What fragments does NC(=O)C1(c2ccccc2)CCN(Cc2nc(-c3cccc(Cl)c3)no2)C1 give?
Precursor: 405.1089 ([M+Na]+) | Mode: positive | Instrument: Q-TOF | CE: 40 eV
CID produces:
M/Z	norm. int.
131.086	7
146.093	17
146.097	32
146.104	7
159.105	5
167.089	11
174.094	8
187.097	2
196.093	2
203.119	100
226.096	3
405.114	9
Ion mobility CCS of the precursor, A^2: 264.6
